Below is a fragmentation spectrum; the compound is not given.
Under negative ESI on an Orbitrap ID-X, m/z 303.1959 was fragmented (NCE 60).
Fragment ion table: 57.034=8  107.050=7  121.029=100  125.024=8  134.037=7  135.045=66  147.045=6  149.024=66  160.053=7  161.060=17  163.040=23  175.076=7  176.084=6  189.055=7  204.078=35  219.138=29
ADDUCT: [M-H]-
FORMULA: C19H28O3
SMILES: CCCCCCCc1c(O)cc(CC=C(C)C)c(O)c1C=O
NAME: Flavoglaucin
REPORTED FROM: Aspergillus glaucus, Aspergillus ruber, Aspergillus chevalieri and 2 more
